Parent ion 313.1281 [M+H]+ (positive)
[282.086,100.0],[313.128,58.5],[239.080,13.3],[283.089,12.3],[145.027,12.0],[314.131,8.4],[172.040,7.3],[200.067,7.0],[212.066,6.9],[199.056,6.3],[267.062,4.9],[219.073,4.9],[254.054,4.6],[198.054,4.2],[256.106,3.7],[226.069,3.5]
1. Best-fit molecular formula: C14H15F3N4O
2. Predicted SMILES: CCc1c(NC(=O)NC)cnn1-c1cccc(C(F)(F)F)c1
3. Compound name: 1-{5-ethyl-1-[3-(trifluoromethyl)phenyl]-1H-pyrazol-4-yl}-3-methylurea
4. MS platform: Bruker timsTOF Pro 2
5. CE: stepped 20/40/60 eV
6. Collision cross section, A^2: 172.3
